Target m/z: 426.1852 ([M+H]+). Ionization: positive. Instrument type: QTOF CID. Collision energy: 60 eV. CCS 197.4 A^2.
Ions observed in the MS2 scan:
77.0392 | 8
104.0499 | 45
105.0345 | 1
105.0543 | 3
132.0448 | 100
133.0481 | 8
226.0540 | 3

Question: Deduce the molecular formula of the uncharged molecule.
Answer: C23H27N3O3S
Question: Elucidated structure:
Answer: CCS(=O)(=O)NCc1ccc(C(=O)N2CCC(c3cc4ccccc4[nH]3)CC2)cc1
